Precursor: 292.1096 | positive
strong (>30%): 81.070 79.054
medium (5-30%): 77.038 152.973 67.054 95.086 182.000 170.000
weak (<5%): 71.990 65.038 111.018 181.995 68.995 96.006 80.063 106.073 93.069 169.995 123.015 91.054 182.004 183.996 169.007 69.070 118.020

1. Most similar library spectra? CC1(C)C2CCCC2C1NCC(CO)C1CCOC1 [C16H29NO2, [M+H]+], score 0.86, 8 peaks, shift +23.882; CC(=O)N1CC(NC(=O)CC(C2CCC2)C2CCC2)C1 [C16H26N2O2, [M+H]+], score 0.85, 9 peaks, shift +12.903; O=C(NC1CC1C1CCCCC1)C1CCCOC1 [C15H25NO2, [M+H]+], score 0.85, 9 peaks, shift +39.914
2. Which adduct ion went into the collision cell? [M+H-H2O]+
3. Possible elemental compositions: C12H18F3N3OS (+2.0 ppm), C9H20ClN7OS (-3.1 ppm), C17H15F4N (-3.8 ppm), C12H21F2N3S2 (-5.2 ppm), C14H19N3O3S (-5.9 ppm); 39 CHNOPSFCl formulas within 10 ppm
4. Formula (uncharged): C12H18F3N3OS
5. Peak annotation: 152.973 C3F3N2S+; 81.070 C6H9+; 79.054 C6H7+
6. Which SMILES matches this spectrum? C1CCC(O)C(CCCNc2nnc(C(F)(F)F)s2)C1
7. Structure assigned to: 2-(3-{[5-(trifluoromethyl)-1,3,4-thiadiazol-2-yl]amino}propyl)cyclohexan-1-ol
8. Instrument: Bruker timsTOF Pro 2
9. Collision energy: 60 eV
10. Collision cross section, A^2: 158.6
